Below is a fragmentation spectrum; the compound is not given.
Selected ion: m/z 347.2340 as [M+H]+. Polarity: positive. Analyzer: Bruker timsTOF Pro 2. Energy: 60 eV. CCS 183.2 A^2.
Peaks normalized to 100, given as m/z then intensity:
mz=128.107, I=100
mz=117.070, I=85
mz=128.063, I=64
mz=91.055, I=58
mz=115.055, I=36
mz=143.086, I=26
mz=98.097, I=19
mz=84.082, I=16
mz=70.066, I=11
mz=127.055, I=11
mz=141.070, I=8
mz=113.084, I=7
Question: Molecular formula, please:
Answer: C20H30N2O3
Question: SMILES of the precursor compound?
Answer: COC(=O)C1CC(c2ccccc2)CN(CCN2CCOC(C)C2)C1
